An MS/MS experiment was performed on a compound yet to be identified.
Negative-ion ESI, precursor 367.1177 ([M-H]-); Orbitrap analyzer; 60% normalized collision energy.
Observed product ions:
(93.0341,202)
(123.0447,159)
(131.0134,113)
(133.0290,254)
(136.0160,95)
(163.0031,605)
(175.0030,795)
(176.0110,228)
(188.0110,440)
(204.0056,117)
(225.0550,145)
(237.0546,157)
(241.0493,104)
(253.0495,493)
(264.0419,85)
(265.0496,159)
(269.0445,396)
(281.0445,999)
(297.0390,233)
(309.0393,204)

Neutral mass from [M-H]-: 367.1177 + 1.0073 = 368.1250 Da.
Mass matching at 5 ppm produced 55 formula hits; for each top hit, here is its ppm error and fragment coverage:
C13H23F2N4O2PS +0.6 ppm, 97%
C14H17FN6O5 +1.4 ppm, 93%
C19H22F2O3S -2.2 ppm, 100%
C21H20O6 -2.7 ppm, 100%
Parsimony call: C21H20O6 (-2.7 ppm, RDBE 12) beats C19H22F2O3S, which covers the fragments equally but needs more heteroatom kinds.
The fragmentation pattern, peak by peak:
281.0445 C16H9O5-, loss of C5H10O
253.0495 C15H9O4-, loss of C6H10O2
188.0110 C10H4O4-, loss of C11H15O2
175.0030 C9H3O4-, loss of C12H16O2
163.0031 C8H3O4-, loss of C13H16O2
Predicted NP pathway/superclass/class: Shikimates and Phenylpropanoids; Flavonoids; Flavonols
From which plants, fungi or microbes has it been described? Epimedium wushanense, Epimedium diphyllum, Epimedium acuminatum
Output: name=Icaritin; formula=C21H20O6; smiles=COc1ccc(-c2oc3c(CC=C(C)C)c(O)cc(O)c3c(=O)c2O)cc1
